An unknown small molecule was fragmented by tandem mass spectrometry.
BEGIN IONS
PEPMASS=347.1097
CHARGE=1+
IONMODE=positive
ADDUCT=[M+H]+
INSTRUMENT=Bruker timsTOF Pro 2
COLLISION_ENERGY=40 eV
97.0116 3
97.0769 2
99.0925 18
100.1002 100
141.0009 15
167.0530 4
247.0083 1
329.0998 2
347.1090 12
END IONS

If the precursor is [M+H]+, then M = 347.1097 - 1.0073 = 346.1024 Da.
93 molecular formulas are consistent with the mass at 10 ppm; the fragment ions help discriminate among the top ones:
C14H22N2O4S2 +0.9 ppm, 100%
C17H19ClN4S +1.5 ppm, 99%
C9H14F4N6O4 +3.3 ppm, 100%
C15H15FN6OS +3.5 ppm, 100%
C11H15FN6O6 -3.7 ppm, 99%
Fragment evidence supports C14H22N2O4S2 and C9H14F4N6O4 equally; accepted formula C14H22N2O4S2 at +0.9 ppm with RDBE 5.
Major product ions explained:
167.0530 C9H11OS+, loss of C5H12N2O3S
100.1002 C5H12N2+, loss of C9H11O4S2
99.0925 C5H11N2+, loss of C9H12O4S2
Everything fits 5-tert-butyl-4-[(4-methylpiperazin-1-yl)sulfonyl]thiophene-2-carboxylic acid, C14H22N2O4S2, SMILES O=S(=O)(c1cc(C(=O)O)sc1C(C)(C)C)N1CCN(C)CC1.
